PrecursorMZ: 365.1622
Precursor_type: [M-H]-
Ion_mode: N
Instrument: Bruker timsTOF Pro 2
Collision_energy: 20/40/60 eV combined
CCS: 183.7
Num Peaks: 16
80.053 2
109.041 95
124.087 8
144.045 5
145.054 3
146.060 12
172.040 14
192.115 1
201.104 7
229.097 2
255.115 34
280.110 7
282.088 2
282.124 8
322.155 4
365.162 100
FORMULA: C20H22N4O3
PRECURSOR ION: C20H21N4O3-
FRAGMENTS: 255.115 C15H15N2O2-, 172.040 C10H6NO2-, 109.041 C5H5N2O-
RDBE: 12
GROUPS: amide; lactam; benzene ring; piperidine
SMILES: O=C1Cc2ccc(CC(=O)N3CCCC(c4noc(C5CC5)n4)C3)cc2N1
